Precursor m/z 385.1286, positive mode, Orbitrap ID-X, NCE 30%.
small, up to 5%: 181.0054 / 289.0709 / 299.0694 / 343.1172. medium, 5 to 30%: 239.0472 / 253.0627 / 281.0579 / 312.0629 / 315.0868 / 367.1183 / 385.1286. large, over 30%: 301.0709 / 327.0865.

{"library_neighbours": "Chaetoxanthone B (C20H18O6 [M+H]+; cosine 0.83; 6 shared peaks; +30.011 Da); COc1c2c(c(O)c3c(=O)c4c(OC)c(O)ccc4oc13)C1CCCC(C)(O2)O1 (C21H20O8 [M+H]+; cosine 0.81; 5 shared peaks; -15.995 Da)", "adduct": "[M+H]+", "formula": "C21H20O7", "fragments": "367.1183 C21H19O6+, 327.0865 C18H15O6+, 315.0868 C17H15O6+, 312.0629 C17H12O6+, 301.0709 C16H13O6+", "neutral_losses": "H2O (water) to 367.1183", "class": "1-benzopyrans", "groups": "phenol; methoxy; benzene ring", "smiles": "COc1c2c(c(O)c3c(=O)c4c(OC)cccc4oc13)C1CCCC(C)(O2)O1"}
